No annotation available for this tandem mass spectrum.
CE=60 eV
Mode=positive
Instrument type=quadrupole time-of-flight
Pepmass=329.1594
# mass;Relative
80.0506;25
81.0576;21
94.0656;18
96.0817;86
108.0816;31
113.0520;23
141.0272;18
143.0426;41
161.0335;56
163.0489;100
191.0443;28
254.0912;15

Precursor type [M+H]+; M(neutral) = 329.1594 - 1.0073 = 328.1521 Da.
The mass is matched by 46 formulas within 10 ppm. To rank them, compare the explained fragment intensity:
C15H19F3N4O +3.1 ppm, 100%
C13H16N10O +3.9 ppm, 95%
C13H24N6S2 +5.3 ppm, 95%
C8H16F4N10 +7.8 ppm, 90%
C12H20N6O5 +7.9 ppm, 89%
Best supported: C15H19F3N4O, mass error +3.1 ppm, RDBE 7.
Assigned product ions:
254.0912 C12H11F3N3+, loss of C3H9NO
191.0443 C7H6F3N2O+, loss of C8H14N2
163.0489 C6H6F3N2+, loss of C9H14N2O
161.0335 C6H4F3N2+, loss of C9H16N2O
96.0817 C6H10N+, loss of C9H10F3N3O
94.0656 C6H8N+, loss of C9H12F3N3O
Portions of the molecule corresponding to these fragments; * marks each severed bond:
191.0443 *C(=O)c1nc(C)cc(C(F)(F)F)n1
163.0489 *c1nc(C)cc(C(F)(F)F)n1
161.0335 *c1nc(C)cc(C(F)(F)F)n1
96.0817 *C1(C)CNCC1(*)C
Confirmed: C1N(C(=O)c2nc(C)cc(C(F)(F)F)n2)CC2(C)CNCC12C (C15H19F3N4O).
